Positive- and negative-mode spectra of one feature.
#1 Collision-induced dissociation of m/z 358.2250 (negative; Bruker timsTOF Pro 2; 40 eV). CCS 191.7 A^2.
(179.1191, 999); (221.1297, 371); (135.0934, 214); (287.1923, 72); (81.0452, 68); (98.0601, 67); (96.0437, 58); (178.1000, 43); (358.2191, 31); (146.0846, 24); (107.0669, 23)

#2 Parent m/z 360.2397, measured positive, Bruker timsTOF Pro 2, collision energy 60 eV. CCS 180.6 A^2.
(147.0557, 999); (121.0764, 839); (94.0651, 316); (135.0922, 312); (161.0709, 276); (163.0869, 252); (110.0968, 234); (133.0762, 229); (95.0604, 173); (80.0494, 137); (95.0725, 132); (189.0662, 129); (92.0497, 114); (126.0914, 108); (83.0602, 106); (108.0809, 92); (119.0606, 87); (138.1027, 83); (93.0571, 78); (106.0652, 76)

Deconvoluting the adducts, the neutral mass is 359.2323 from 358.2250 as [M-H]-, 359.2324 from 360.2397 as [M+H]+.
{"formula": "C19H29N5O2", "fragments": "from the [M-H]- precursor, 221.1297 C12H17N2O2-; 179.1191 C10H15N2O-; 135.0934 C8H11N2-; 98.0601 C5H8NO-; 81.0452 C4H5N2-", "smiles": "CCN1C(=O)CCC(C(=O)NCC2=CCN(C)CC2)C1c1ccnn1C"}
